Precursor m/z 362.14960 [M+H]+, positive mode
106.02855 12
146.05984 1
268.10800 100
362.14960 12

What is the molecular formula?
C21H19N3O3
Molecular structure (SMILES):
c1(C(=O)NN=Cc2ccc(OC)c(COc3ccccc3)c2)cccnc1
Instrument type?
Orbitrap ID-X
Which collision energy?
20% (normalized)
